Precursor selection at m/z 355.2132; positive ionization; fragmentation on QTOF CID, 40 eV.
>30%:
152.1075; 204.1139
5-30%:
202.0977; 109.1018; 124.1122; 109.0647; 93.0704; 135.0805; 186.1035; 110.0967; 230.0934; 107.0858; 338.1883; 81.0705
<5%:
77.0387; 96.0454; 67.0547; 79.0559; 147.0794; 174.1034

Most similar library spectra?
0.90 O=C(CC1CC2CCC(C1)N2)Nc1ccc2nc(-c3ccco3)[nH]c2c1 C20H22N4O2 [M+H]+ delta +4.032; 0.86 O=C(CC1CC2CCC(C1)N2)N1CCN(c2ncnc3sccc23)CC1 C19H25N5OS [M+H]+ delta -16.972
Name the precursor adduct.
[M+H]+
Give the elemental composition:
C20H26N4O2
Which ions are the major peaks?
204.1139 C11H14N3O+, 202.0977 C11H12N3O+, 152.1075 C9H14NO+, 124.1122 C8H14N+, 109.1018 C8H13+
Loss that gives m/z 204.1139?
C9H13NO
Structural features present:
amide, secondary amine, benzene ring, piperidine, pyrrolidine, imidazole
Name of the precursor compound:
2-{8-azabicyclo[3.2.1]octan-3-yl}-N-[2-(oxolan-2-yl)-1H-1,3-benzodiazol-5-yl]acetamide
Report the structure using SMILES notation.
O=C(CC1CC2CCC(C1)N2)Nc1ccc2[nH]c(C3CCCO3)nc2c1
